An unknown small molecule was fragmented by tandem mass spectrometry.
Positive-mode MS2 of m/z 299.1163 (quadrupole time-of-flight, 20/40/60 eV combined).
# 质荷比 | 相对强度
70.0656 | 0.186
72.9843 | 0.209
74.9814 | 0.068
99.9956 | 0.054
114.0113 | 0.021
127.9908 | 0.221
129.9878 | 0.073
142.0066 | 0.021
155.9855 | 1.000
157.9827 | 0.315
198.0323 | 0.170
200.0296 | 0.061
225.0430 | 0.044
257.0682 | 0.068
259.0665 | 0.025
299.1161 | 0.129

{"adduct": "[M+H]+", "neutral_mass": "298.1084", "precursor_ion": "C14H20ClN2O3+", "fragments": "257.0682 C11H14ClN2O3+; 225.0430 C10H10ClN2O2+; 198.0323 C9H9ClNO2+; 155.9855 C6H3ClNO2+; 127.9908 C5H3ClNO+; 99.9956 C4H3ClN+; 70.0656 C4H8N+", "neutral_losses": "C3H6 (propene) to 257.0682", "formula": "C14H19ClN2O3", "groups": "amide, methoxy, pyridine, aryl chloride", "smiles": "COCC1CCN1C(=O)c1cnc(OC(C)C)c(Cl)c1"}
